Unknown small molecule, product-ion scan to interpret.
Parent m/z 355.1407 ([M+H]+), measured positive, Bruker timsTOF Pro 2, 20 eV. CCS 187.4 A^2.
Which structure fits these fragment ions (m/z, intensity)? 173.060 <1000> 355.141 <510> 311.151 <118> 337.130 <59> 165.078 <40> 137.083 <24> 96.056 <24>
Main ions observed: 337.130 C18H17N4O3+; 311.151 C17H19N4O2+; 173.060 C11H9O2+; 165.078 C7H9N4O+. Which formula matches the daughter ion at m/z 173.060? C11H9O2+. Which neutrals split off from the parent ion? H2O (water) to 337.130, CO2 (carbon dioxide) to 311.151. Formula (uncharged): C18H18N4O4. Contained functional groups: carboxylic acid; amide; benzene ring; furan. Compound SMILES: C(=O)(O)C1Cn2c(C)nnc2CN1C(=O)c1coc2cc(C)c(C)cc12. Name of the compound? 7-(5,6-dimethyl-1-benzofuran-3-carbonyl)-3-methyl-5H,6H,7H,8H-[1,2,4]triazolo[4,3-a]pyrazine-6-carboxylic acid.
